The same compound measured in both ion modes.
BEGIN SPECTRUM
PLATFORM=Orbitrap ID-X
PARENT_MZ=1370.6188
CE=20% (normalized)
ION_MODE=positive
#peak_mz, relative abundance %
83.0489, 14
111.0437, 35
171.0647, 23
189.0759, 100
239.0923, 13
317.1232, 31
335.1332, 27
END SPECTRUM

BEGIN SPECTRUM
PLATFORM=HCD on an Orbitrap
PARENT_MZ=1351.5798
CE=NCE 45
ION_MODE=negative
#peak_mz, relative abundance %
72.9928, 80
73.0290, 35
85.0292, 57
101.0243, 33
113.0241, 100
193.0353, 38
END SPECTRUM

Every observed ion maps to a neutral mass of 1352.5850 from 1370.6188 as [M+NH4]+, 1352.5871 from 1351.5798 as [M-H]-.
Determine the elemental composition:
C62H96O32
Which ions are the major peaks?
from the [M-H]- precursor, 193.0353 C6H9O7-, 113.0241 C5H5O3-, 85.0292 C4H5O2-, 73.0290 C3H5O2-, 72.9928 C2HO3-
What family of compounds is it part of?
Lipids and lipid-like molecules > Prenol lipids > Terpene glycosides
What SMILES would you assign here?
CC(=O)OC1C(C)OC(OC(=O)C23CCC4(C)C(=CCC5C6(C)CC(O)C(OC7OC(C(=O)O)C(O)C(O)C7O)C(C)(C(=O)O)C6CCC54C)C2CC(C)(C)CC3O)C(OC2OC(C)C(O)C(OC3OC(CO)C(O)C(O)C3O)C2O)C1OC1OC(CO)C(O)C(O)C1O
